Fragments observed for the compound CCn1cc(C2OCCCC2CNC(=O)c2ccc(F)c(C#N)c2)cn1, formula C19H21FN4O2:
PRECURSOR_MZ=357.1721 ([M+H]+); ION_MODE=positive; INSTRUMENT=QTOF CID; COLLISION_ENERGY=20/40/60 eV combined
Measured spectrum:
**big peaks (over 30%)** 193.1341; 181.1341; 149.1078; 97.0652
**mid-size peaks (5 to 30%)** 357.1727; 175.1236; 148.0198; 121.0763; 109.0763; 107.0610; 94.0655; 81.0450
Collision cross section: 194.2
